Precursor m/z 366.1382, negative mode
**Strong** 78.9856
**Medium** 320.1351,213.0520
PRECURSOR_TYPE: [M+HCOO]-
Exact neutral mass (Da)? 321.1399
Determine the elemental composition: C17H23NO3S
Write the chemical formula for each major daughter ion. 320.1351 C17H22NO3S-; 78.9856 CH3O2S-
Determine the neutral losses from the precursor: CH2O2 (formic acid from the adduct) to 320.1351
What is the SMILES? CS(=O)(=O)CC1(CNC(=O)C2CCCc3ccccc32)CC1
Instrument: Bruker timsTOF Pro 2
CE: 40 eV
Collision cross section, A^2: 186.2
